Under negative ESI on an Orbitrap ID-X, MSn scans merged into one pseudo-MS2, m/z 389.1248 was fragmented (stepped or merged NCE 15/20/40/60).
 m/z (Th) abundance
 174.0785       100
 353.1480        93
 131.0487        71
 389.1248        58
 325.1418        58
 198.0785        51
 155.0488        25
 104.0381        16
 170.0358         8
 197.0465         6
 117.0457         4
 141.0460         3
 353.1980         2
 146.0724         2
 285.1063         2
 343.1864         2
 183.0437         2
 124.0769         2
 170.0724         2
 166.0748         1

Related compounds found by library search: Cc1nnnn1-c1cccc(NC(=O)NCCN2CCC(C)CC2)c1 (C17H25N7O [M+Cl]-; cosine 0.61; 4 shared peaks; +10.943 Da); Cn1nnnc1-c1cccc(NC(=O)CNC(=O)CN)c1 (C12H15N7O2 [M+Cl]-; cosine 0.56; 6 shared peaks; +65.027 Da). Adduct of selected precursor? [M+Cl]-. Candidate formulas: C16H18N8O2 (+0.4 ppm), C13H19FN8O3 (-2.9 ppm), C15H22N4O6 (+4.1 ppm), C13H24F2N4O3S (+4.7 ppm); 34 CHNOPSFCl formulas within 5 ppm. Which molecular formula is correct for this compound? C16H18N8O2. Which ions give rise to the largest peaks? 353.1480 C16H17N8O2-, 197.0465 C10H5N4O-, 174.0785 C8H8N5-, 170.0358 C9H4N3O-, 131.0487 C7H5N3-, 117.0457 C7H5N2-, 104.0381 C6H4N2-. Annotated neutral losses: ClH (hydrogen chloride) to 353.1480. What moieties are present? amide, benzene ring. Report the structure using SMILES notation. Cn1nnnc1-c1cccc(NC(=O)c2cn(CC3(C)COC3)nn2)c1.
